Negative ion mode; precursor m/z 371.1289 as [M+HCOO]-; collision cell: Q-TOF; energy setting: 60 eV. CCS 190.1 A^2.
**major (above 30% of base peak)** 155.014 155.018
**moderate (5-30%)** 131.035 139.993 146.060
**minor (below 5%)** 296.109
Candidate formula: C15H22N2O4S. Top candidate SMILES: CC(NC(=O)NCc1ccc(S(C)(=O)=O)cc1)C1CCCO1.
